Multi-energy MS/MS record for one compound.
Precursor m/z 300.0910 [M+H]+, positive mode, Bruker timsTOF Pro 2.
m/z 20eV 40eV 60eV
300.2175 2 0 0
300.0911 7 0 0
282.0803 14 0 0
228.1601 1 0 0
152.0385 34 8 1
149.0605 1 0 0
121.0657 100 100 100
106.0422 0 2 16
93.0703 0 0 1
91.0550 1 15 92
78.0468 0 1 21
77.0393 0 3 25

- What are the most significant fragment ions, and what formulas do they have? 282.0803 C13H16NO4S+, 152.0385 C4H10NO3S+, 121.0657 C8H9O+, 106.0422 C7H6O+, 91.0550 C7H7+, 78.0468 C6H6+, 77.0393 C6H5+
- What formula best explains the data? C13H17NO5S
- Any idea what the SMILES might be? COc1cccc(CC(=O)NC2CS(=O)(=O)CC2O)c1
